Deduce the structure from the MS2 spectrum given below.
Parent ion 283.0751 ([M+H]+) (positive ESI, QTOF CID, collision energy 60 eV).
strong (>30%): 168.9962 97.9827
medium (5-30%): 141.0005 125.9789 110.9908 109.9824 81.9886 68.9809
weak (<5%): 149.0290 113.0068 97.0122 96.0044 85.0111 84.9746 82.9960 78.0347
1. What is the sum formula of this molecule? C12H14N2O4S
2. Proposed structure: COC(=O)c1ccc(C(=O)NC2CCC(=O)NC2)s1
